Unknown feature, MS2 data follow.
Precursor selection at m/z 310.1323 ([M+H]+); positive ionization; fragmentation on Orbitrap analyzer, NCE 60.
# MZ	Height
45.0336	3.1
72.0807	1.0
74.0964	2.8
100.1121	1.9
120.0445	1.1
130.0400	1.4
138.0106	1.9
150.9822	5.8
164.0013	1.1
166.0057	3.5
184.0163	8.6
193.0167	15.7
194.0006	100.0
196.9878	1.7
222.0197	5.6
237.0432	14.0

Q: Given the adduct [M+H]+, what is the neutral mass? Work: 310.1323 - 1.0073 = 309.1250 Da.
Of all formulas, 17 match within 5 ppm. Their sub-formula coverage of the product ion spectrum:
C15H20ClN3O2 +2.0 ppm, 99%
C14H20N3O3P +2.6 ppm, 96%
C13H16FN5O3 +4.2 ppm, 92%
C10H21Cl2N7 +4.8 ppm, 94%
C11H18F3N5S +4.9 ppm, 91%
Formula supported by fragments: C15H20ClN3O2, +2.0 ppm, RDBE 7.
Sub-formulas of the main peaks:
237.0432 C11H10ClN2O2+, loss of diethylamine (C4H11N)
222.0197 C10H7ClN2O2+, loss of C5H14N
194.0006 C9H5ClNO2+, loss of C6H16N2
193.0167 C9H6ClN2O+, loss of C6H15NO
184.0163 C8H7ClNO2+, loss of C7H14N2
166.0057 C8H5ClNO+, loss of C7H16N2O
150.9822 C7H2ClNO+, loss of C8H19N2O
Taken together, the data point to CCN(CC)CCNC(=O)c1cc(C#N)c(Cl)cc1OC (C15H20ClN3O2).
